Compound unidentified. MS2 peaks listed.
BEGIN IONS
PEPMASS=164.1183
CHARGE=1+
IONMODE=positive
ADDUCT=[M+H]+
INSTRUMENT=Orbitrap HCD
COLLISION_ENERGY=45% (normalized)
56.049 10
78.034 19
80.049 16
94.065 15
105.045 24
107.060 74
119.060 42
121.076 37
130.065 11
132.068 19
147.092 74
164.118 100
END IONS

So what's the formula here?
C9H13N3
SMILES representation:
c1ccncc1N1CCC(N)C1
